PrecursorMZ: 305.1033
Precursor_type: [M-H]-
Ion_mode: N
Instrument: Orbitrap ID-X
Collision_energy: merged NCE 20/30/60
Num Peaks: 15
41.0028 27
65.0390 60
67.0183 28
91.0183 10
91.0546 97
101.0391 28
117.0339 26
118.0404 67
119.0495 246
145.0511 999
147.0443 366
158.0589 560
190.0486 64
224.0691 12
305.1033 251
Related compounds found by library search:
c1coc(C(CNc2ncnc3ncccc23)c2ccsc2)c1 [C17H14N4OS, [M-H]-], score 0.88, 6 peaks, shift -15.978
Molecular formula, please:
C17H14N4O2
Which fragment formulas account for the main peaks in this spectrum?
158.0589 C8H6N4-, 147.0443 C9H7O2-, 145.0511 C7H5N4-, 119.0495 C8H7O-, 65.0390 C5H5-
The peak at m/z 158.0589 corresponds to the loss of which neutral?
C9H7O2
Annotated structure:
c1coc(C(CNc2ncnc3cnccc23)c2ccco2)c1
